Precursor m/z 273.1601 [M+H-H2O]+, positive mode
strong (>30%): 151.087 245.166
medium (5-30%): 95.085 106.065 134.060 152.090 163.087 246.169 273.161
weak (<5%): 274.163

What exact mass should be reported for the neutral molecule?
290.1630
Which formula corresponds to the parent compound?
C16H22N2O3
Resolved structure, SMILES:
CCc1ccnc(C(=O)NCC2(C(=O)O)CCCCC2)c1
Which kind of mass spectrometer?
Bruker timsTOF Pro 2
Which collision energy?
20 eV
Collision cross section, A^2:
164.6
